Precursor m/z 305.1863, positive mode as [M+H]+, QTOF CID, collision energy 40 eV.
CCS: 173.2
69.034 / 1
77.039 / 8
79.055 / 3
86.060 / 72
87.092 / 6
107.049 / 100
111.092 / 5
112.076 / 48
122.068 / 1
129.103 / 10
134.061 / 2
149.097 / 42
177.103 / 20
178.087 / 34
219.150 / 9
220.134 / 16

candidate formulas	C17H24N2O3 (+1.1 ppm), C17H24F4 (-7.9 ppm), C15H23F3N2O (+9.1 ppm); 16 CHNOPSFCl formulas within 10 ppm
formula	C17H24N2O3
diagnostic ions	77.039 = phenyl
groups	amide; lactam; benzene ring
smiles	CC(C)Oc1cccc(CC(=O)N2CCNC(=O)CC2C)c1
